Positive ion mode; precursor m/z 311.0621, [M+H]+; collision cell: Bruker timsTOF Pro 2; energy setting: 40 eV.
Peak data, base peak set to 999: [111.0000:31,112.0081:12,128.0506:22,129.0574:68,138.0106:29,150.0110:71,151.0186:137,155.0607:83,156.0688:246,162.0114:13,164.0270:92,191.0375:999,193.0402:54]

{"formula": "C14H15ClN2O2S", "smiles": "O=S(=O)(Cc1ccn(-c2ccc(Cl)cc2)n1)CC1CC1"}
